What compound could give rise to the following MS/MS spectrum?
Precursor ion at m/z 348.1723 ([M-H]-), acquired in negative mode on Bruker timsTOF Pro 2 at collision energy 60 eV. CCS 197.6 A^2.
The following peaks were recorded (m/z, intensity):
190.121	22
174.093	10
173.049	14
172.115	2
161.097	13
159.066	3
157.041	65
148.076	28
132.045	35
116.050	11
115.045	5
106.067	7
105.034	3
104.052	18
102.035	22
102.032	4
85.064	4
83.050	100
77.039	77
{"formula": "C21H23N3O2", "name": "N-({[4-(cyanomethyl)phenyl]carbamoyl}(phenyl)methyl)-3-methylbutanamide", "smiles": "CC(C)CC(=O)NC(C(=O)Nc1ccc(CC#N)cc1)c1ccccc1"}
